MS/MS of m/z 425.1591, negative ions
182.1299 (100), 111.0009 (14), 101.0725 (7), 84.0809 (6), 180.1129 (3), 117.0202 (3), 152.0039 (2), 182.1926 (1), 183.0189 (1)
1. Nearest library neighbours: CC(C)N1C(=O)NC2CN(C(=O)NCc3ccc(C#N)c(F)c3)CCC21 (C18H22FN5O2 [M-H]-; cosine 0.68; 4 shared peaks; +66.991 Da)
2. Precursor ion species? [M+HCOO]-
3. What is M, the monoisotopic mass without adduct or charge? 380.1615
4. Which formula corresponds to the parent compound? C18H25ClN4O3
5. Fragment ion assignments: 182.1299 C9H16N3O-; 111.0009 C6H4Cl-; 101.0725 C4H9N2O-
6. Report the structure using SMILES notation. COc1ccc(Cl)cc1CNC(=O)N1CCC2C(C1)NC(=O)N2C(C)C
7. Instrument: Bruker timsTOF Pro 2
8. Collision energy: 60 eV
9. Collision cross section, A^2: 209.4
